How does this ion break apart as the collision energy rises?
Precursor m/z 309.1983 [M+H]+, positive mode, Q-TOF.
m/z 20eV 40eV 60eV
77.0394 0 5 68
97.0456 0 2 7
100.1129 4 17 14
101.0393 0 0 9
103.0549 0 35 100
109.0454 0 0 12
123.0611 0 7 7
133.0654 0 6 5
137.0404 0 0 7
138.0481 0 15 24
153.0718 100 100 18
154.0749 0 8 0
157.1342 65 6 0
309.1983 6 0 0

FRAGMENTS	157.1342 C8H17N2O+; 153.0718 C9H10FO+; 138.0481 C8H7FO+; 109.0454 C7H6F+; 100.1129 C6H14N+
FORMULA	C17H25FN2O2
SMILES	COc1cccc(F)c1C(C)NCC(=O)N1CCCC(C)C1
